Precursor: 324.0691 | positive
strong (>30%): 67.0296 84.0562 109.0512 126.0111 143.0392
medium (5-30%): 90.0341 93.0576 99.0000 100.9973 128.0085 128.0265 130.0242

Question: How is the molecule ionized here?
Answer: [M+H]+
Question: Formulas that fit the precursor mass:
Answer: C7H13ClF3N5O4 (+3.1 ppm), C13H14ClN5OS (+3.3 ppm), C14H15ClN3O2P (+8.6 ppm), C11H13F3N3O3P (-8.8 ppm); 74 CHNOPSFCl formulas within 10 ppm
Question: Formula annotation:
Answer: C13H14ClN5OS
Question: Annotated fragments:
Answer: 143.0392 C4H7N4S+; 126.0111 C6H5ClN+; 109.0512 C4H5N4+
Question: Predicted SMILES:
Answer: Nc1cc(N)nc(SCCC(=O)Nc2ccccc2Cl)n1
Question: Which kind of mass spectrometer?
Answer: Bruker timsTOF Pro 2
Question: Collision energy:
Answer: 60 eV
Question: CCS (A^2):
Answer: 172.3
